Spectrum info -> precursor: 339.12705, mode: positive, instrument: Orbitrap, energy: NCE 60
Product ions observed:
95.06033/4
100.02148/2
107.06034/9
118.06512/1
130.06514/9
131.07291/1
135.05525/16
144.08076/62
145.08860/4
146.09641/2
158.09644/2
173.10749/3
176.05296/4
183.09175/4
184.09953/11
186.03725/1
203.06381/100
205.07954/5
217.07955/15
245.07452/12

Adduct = [M+H]+
Neutral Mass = 338.1201
Precursor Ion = C18H19N4OS+
Formula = C18H18N4OS
Rdbe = 12
Smiles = Cc1nc(SCC(=O)Nc2ccccn2)n(-c2ccccc2)c1C
